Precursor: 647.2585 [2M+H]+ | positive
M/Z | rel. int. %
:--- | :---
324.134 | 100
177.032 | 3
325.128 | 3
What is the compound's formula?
C18H17N3O3
In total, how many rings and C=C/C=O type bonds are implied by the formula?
12
Molecular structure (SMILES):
O=C1COc2ncc(C(=O)N3CCC(c4ccccc4)C3)cc2N1
Which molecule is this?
7-(3-phenylpyrrolidine-1-carbonyl)-1H,2H,3H-pyrido[2,3-b][1,4]oxazin-2-one
Instrument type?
Bruker timsTOF Pro 2
Energy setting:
40 eV
